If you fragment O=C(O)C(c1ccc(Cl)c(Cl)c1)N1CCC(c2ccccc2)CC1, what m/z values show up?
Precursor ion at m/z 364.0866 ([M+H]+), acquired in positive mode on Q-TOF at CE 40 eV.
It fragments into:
364.0859=2|318.0819=20|202.9666=48|174.9718=100|167.9979=11|162.1287=47
160.1128=18|158.9769=13|146.9772=46|139.0063=3|111.0002=22|84.0813=3
83.0732=3
